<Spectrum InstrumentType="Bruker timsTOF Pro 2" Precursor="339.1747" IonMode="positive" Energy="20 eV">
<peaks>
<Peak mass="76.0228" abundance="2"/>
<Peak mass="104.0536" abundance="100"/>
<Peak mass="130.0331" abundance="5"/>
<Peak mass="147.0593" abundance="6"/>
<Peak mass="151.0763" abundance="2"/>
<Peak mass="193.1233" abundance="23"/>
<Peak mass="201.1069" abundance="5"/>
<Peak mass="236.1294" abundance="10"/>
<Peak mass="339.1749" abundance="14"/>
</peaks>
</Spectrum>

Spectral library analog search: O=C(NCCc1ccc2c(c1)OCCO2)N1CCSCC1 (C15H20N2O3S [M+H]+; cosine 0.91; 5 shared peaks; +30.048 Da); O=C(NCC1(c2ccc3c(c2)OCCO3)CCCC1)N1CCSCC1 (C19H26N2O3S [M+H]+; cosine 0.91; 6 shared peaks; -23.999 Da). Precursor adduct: [M+H]+. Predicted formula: C17H26N2O3S. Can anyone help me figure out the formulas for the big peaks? 236.1294 C13H18NO3+; 201.1069 C9H17N2OS+; 193.1233 C12H17O2+; 147.0593 C5H11N2OS+; 130.0331 C5H8NOS+; 104.0536 C4H10NS+. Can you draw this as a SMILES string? COc1ccc(C(C)(C)CNC(=O)N2CCSCC2)cc1OC.
